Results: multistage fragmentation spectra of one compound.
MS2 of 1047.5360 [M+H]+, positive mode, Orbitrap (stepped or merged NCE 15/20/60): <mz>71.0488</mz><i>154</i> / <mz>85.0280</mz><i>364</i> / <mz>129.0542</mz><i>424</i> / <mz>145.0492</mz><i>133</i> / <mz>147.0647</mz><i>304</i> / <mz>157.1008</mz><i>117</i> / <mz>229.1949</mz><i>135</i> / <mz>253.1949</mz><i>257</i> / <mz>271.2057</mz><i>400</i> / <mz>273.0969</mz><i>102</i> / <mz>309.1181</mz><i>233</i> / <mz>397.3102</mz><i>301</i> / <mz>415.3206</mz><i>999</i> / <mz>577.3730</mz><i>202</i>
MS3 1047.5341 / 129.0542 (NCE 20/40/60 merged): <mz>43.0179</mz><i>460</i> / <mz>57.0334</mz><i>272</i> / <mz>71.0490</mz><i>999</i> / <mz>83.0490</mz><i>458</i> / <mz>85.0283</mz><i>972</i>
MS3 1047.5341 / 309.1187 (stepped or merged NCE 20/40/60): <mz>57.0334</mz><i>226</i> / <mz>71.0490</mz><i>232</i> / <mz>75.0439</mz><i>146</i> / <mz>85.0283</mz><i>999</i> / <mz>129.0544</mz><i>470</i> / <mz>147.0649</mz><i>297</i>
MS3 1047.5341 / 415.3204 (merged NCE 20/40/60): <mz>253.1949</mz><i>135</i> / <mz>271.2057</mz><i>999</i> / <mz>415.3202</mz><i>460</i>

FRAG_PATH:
C51H83O22+, minus C45H74O19 gives C6H9O3+
{"formula": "C51H82O22", "np_class": "Terpenoids; Steroids; Furostane steroids", "smiles": "CC1=C(CCC(C)COC2OC(CO)C(O)C(O)C2O)OC2CC3C4CC=C5CC(OC6OC(CO)C(O)C(OC7OC(CO)C(O)C(O)C7O)C6OC6OC(C)C(O)C(O)C6O)CCC5(C)C4CCC3(C)C12", "name": "Pseudoprotogracillin", "reported_from": "Dioscorea futschauensis"}
